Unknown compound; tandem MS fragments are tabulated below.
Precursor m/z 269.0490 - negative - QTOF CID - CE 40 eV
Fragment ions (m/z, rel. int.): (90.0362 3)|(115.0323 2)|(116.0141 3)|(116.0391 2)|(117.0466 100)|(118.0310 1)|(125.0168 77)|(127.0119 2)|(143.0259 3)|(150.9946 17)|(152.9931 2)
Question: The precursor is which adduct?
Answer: [M-H]-
Question: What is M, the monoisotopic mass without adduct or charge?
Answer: 270.0560
Question: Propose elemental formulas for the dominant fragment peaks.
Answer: 150.9946 C8H4ClO-; 143.0259 C8H3N2O-; 125.0168 C7H6Cl-; 117.0466 C7H5N2-
Question: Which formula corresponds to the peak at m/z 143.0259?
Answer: C8H3N2O-
Question: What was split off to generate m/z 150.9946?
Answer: C7H6N2
Question: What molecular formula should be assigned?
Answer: C15H11ClN2O
Question: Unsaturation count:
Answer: 11
Question: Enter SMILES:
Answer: O=C(Cc1ccc(Cl)cc1)Nc1ccc(C#N)cc1
